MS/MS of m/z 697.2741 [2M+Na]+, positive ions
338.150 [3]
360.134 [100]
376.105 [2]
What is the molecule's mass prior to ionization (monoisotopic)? 337.1426. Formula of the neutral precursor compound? C19H19N3O3. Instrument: Bruker timsTOF Pro 2. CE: 20 eV. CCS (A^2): 249.3.
